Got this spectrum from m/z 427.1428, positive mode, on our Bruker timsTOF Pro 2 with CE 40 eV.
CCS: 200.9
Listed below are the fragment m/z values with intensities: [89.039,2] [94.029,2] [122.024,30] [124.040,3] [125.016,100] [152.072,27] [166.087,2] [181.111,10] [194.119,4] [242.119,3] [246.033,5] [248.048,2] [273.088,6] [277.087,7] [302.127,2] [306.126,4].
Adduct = [M+H]+
Formula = C23H23ClN2O4
Smiles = CCOc1ccc(OCC)c(NC(=O)c2ccc(=O)n(Cc3ccccc3Cl)c2)c1
